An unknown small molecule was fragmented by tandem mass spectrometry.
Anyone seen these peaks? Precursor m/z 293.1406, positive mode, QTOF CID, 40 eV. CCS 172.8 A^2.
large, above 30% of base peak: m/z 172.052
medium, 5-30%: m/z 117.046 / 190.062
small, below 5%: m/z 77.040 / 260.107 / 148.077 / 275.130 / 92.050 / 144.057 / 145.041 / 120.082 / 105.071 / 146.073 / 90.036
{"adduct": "[M+H]+", "formula": "C17H16N4O", "groups": "amide; benzene ring", "smiles": "Cc1cccc(NC(=O)c2ncn(-c3ccccc3)n2)c1C", "name": "N-(2,3-dimethylphenyl)-1-phenyl-1H-1,2,4-triazole-3-carboxamide"}
